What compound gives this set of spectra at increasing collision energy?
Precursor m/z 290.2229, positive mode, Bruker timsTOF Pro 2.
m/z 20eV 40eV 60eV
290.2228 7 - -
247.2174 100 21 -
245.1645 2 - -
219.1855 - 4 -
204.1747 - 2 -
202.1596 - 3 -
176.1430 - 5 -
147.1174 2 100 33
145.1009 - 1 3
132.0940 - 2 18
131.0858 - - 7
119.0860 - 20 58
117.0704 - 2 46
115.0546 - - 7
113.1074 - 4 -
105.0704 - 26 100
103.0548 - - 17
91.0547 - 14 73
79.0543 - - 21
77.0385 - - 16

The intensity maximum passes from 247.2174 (C16H27N2+) at low energy to 105.0704 (C8H9+) at high energy.
1. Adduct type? [M+H]+
2. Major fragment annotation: 247.2174 C16H27N2+, 147.1174 C11H15+, 132.0940 C10H12+, 119.0860 C9H11+, 117.0704 C9H9+, 105.0704 C8H9+, 103.0548 C8H7+, 91.0547 C7H7+
3. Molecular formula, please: C17H27N3O
4. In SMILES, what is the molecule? C1CCN(C(N)=O)CCN1CCc1ccc(C(C)C)cc1
